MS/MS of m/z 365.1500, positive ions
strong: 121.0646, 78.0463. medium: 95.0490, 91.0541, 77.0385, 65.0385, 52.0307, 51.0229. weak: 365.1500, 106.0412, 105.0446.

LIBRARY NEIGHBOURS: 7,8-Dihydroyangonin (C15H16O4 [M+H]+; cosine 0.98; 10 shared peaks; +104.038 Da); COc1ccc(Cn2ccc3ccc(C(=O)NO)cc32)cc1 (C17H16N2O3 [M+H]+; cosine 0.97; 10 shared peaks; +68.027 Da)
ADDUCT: [M+H]+
CANDIDATE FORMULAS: C14H25F4O4P (+0.2 ppm), C11H24ClF3N6S (+0.9 ppm), C21H20N2O4 (+1.1 ppm), C22H16N6 (-2.5 ppm); 45 CHNOPSFCl formulas within 5 ppm
FORMULA: C21H20N2O4
SMILES: COc1ccc(Cn2c(=O)n(C(C)C)c(=O)c3oc4ccccc4c32)cc1
INSTRUMENT: Orbitrap ID-X, MSn scans merged into one pseudo-MS2
COLLISION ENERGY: stepped or merged NCE 20/30/40/60
